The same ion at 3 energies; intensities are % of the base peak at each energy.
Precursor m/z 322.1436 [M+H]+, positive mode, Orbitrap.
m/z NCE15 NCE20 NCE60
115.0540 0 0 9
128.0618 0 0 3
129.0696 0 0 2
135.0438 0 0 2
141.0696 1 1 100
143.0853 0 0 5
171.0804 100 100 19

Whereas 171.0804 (C12H11O+) is the most intense fragment under gentle conditions, 141.0696 (C11H9+) prevails under harsh ones.
{"formula": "C20H19NO3", "name": "1-(1,3-benzodioxol-5-yl)-N-[(2-methoxynaphthalen-1-yl)methyl]methanamine", "smiles": "COc1ccc2ccccc2c1CNCc1ccc2c(c1)OCO2"}
